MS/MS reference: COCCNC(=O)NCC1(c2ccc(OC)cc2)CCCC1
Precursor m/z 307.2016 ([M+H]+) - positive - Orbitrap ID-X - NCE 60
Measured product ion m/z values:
44.0493 (999, C2H6N+), 76.0753 (312, C3H10NO+), 81.0694 (44, C6H9+), 87.0549 (41, C3H7N2O+), 91.0538 (38, C7H7+), 121.0643 (467, C8H9O+), 130.0284 (23), 135.0436 (40)
